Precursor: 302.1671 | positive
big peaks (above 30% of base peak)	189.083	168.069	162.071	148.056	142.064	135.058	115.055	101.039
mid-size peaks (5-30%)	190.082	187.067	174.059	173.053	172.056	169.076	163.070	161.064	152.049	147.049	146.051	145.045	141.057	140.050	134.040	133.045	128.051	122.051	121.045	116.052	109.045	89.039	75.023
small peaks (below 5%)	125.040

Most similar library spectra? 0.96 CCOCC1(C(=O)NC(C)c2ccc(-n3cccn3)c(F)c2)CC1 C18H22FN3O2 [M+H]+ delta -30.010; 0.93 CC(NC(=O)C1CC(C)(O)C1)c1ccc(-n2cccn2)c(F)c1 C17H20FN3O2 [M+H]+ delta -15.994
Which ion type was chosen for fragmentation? [M+H]+
Elemental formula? C17H20FN3O
Write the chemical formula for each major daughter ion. 189.083 C11H10FN2+; 169.076 C11H9N2+; 162.071 C10H9FN+; 161.064 C10H8FN+; 148.056 C9H7FN+; 147.049 C9H6FN+; 109.045 C7H6F+; 101.039 C8H5+
Which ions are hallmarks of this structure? 109.045 = fluorobenzyl
Structure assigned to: N-[(1S)-1-[3-fluoro-4-(1H-pyrazol-1-yl)phenyl]ethyl]-1-methylcyclobutane-1-carboxamide
In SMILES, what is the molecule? CC(NC(=O)C1(C)CCC1)c1ccc(-n2cccn2)c(F)c1
Which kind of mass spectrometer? Bruker timsTOF Pro 2
Which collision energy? 60 eV
CCS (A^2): 180.1
